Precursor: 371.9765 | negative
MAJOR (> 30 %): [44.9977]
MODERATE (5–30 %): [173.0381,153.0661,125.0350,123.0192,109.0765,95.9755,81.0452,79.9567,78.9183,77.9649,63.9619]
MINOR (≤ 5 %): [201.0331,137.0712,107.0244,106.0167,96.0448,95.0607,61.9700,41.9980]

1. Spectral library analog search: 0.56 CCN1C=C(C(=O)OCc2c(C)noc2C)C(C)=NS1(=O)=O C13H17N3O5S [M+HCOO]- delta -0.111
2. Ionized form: [M+Cl]-
3. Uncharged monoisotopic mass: 337.0062
4. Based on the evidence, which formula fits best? C13H12BrN3O3
5. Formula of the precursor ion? C13H12BrClN3O3-
6. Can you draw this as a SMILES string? c1cc(Br)oc1C(=O)NCCNC(=O)c1cccnc1
7. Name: N-(2-{[(5-bromofuran-2-yl)carbonyl]amino}ethyl)pyridine-3-carboxamide
8. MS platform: Orbitrap ID-X
9. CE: NCE 60%
